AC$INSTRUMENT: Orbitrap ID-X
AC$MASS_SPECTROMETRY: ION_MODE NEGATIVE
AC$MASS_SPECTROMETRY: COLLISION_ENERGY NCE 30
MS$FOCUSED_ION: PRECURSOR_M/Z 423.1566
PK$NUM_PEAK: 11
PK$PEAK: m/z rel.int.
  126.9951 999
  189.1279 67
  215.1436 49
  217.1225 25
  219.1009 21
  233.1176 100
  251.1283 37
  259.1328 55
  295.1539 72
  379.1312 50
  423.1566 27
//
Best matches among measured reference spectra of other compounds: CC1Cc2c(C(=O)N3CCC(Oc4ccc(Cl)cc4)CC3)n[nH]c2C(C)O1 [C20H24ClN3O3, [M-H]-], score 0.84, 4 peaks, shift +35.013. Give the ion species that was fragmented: [M-H]-. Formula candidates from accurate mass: C23H24N2O6 (+1.0 ppm), C22H29ClO6 (-3.3 ppm), C16H33Cl2F2N2O2P (+3.3 ppm), C17H30F5O2PS (+3.4 ppm), C13H31ClF2N6OS2 (-4.4 ppm); 94 CHNOPSFCl formulas within 5 ppm. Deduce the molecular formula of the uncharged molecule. C22H29ClO6. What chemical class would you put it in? Eicosanoids. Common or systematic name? cloprostenol. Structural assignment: O=C(O)CCCC=CCC1C(O)CC(O)C1C=CC(O)COc1cccc(Cl)c1.
